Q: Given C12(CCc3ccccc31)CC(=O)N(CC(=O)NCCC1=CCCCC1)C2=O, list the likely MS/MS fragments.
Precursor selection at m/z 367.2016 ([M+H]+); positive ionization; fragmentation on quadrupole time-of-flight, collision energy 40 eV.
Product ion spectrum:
67.0548,2 (C5H7+);81.0704,2 (C6H9+);109.1018,21 (C8H13+);128.0630,2 (C10H8+);129.0705,18 (C10H9+);143.0862,20 (C11H11+);157.0658,24 (C11H9O+);186.0922,100 (C12H12NO+);214.0876,22 (C13H12NO2+);242.0823,5 (C14H12NO3+)
CCS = 189.3
